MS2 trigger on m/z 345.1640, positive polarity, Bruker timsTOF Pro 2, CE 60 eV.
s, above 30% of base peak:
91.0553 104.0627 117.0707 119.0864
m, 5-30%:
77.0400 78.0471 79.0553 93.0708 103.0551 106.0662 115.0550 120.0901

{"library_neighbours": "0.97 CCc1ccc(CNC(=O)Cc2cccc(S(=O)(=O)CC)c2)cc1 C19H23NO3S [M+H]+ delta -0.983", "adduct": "[M+H]+", "formula": "C19H24N2O2S", "smiles": "CCc1ccc(CS(=O)(=O)NCC2(c3ccccn3)CCC2)cc1"}
